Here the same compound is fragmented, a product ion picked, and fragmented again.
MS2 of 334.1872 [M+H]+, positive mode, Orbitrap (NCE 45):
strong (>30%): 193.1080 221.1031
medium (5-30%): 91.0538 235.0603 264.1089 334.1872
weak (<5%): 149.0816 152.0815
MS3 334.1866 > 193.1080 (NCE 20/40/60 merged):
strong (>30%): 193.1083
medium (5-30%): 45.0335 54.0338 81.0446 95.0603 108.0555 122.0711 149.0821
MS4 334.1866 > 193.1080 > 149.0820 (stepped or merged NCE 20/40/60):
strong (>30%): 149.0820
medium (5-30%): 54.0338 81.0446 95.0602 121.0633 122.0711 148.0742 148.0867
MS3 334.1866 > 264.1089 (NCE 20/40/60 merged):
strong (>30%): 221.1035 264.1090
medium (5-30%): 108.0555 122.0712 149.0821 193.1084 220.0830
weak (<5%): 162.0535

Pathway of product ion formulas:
C16H24N5O3+ -(C5H10)-> C11H14N5O3+
Q: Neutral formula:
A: C16H23N5O3
Q: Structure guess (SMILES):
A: Cc1cn2c3c(=O)n(CCC(C)C)c(=O)n(C)c3nc2n1CCO
Q: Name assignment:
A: 8-(2-hydroxyethyl)-3-isopentyl-1,7-dimethyl-1H-imidazo[2,1-f]purine-2,4(3H,8H)-dione
